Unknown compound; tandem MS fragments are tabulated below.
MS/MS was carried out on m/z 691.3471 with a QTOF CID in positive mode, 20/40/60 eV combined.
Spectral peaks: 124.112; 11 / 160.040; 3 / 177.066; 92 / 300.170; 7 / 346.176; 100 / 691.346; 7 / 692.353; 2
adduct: [2M+H]+
formula: C18H23N3O4
smiles: NC(=O)NCc1ccc(C(=O)N2C(C(=O)O)CC3CCCCC32)cc1
